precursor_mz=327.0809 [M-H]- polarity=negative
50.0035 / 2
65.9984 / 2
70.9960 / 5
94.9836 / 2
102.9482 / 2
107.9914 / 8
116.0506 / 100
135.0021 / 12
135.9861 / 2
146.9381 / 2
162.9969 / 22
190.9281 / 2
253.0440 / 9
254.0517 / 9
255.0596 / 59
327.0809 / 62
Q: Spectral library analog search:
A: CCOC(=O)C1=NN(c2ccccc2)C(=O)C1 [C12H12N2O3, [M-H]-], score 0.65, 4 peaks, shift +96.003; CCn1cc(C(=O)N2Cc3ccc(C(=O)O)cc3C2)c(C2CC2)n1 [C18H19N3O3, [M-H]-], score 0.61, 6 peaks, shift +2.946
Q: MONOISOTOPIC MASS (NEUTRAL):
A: 328.0882
Q: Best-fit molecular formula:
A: C17H16N2O3S
Q: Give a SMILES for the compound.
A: CCOC(=O)c1sc2nc(Cc3ccccc3)[nH]c(=O)c2c1C
Q: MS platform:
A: Orbitrap ID-X, MSn scans merged into one pseudo-MS2
Q: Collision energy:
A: NCE 20/40/60 merged
